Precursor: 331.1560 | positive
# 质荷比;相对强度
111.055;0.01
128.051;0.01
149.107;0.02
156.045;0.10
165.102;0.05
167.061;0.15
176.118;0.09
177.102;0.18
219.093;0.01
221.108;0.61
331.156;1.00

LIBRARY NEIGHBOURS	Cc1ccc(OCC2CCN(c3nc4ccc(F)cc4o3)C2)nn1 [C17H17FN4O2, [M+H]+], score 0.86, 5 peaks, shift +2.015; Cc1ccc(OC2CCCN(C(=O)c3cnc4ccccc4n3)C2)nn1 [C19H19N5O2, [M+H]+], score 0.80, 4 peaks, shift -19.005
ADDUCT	[M+H]+
CANDIDATE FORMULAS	C13H24F2O7 (-0.9 ppm), C17H19FN4O2 (-1.5 ppm), C18H23N2O2P (-3.0 ppm), C14H28F2O2S2 (-3.5 ppm), C14H20F2N4O3 (-4.9 ppm); 28 CHNOPSFCl formulas within 5 ppm
FORMULA	C17H19FN4O2
FRAGMENTS	221.108 C12H14FN2O+, 177.102 C10H13N2O+, 167.061 C8H8FN2O+
GROUPS	amide, pyridine, pyrrolidine, aryl fluoride
SMILES	Cc1ccc(OCC2CCN(C(=O)c3cc(C)c(F)cn3)C2)nn1
INSTRUMENT	Orbitrap ID-X
COLLISION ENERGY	NCE 20%
